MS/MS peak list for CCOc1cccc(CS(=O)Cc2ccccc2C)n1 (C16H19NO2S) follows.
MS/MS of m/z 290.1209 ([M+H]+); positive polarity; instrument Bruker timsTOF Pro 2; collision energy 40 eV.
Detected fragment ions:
ion at 79.0544, 23; ion at 91.0421, 156; ion at 105.0703, 266; ion at 109.0528, 1000; ion at 137.0840, 339
Collision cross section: 161.7
